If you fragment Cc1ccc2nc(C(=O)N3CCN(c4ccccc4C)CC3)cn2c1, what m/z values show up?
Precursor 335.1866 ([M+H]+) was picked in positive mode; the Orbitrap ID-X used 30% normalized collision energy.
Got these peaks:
# STRONG, >30%
202.0975 [C11H12N3O+]
# MEDIUM, 5-30%
228.1133 [C13H14N3O+], 292.1452 [C18H18N3O+], 335.1871 [C20H23N4O+]
# WEAK, <5%
317.1769 [C20H21N4+]
